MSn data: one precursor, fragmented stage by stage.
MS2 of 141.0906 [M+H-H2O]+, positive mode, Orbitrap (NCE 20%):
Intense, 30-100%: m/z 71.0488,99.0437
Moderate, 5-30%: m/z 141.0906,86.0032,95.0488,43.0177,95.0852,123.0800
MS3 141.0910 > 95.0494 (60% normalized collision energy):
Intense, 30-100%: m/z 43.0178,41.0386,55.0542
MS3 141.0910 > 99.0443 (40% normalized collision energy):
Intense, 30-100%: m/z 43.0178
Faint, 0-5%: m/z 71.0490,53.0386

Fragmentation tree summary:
C8H13O2+ -(C2H6O)-> C6H7O+
C8H13O2+ -(C3H6)-> C5H7O2+
Q: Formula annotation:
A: C8H14O3
Q: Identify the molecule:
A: 2-methyl-3-(oxolan-2-yl)propanoic Acid
Q: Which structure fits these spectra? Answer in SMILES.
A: CC(CC1CCCO1)C(=O)O
